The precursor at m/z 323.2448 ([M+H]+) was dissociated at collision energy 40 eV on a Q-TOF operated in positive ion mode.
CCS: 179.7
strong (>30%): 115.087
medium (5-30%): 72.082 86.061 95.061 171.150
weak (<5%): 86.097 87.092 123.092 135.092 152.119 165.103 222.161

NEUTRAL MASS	322.2369
CANDIDATE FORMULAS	C14H31FN4O3 (-1.5 ppm), C17H30N4O2 (+2.0 ppm), C16H34O6 (+6.2 ppm), C15H29F3N4 (+9.6 ppm); 11 CHNOPSFCl formulas within 10 ppm
FORMULA	C17H30N4O2
PRECURSOR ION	C17H31N4O2+
FRAGMENTS	171.150 C9H19N2O+, 115.087 C5H11N2O+, 72.082 C4H10N+
SMILES	CCN(CC(=O)NC(C)(C)C)CC1CCOC1c1ccnn1C
